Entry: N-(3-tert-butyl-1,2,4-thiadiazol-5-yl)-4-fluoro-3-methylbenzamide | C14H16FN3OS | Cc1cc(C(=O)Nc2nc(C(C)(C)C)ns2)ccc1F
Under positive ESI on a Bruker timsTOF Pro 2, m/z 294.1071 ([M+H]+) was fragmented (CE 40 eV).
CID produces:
pico 83.029 intens. 3 | pico 109.045 intens. 34 | pico 137.040 intens. 100
